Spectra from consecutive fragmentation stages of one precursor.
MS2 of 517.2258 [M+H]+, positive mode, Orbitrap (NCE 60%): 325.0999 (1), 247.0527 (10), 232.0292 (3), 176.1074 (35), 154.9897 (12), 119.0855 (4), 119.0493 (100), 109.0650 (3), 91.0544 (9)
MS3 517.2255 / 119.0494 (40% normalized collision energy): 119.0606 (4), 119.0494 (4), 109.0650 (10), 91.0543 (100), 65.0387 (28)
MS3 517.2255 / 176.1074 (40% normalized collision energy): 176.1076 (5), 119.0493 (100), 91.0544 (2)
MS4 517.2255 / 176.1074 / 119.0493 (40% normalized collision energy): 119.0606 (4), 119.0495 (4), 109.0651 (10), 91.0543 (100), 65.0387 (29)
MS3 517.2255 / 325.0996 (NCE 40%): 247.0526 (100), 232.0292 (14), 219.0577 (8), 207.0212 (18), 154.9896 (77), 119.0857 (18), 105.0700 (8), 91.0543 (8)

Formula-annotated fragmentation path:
C31H34ClN2O3+, minus C23H27ClN2O2 gives C8H7O+
C31H34ClN2O3+, minus C20H20ClNO2 gives C11H14NO+, minus C3H7N gives C8H7O+
C31H34ClN2O3+, minus C11H16N2O gives C20H18ClO2+
Q: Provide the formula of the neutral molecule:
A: C31H33ClN2O3
Q: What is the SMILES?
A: Cc1ccc(C(=O)N(CCCN)C(c2oc3cc(Cl)ccc3c(=O)c2Cc2ccccc2)C(C)C)cc1
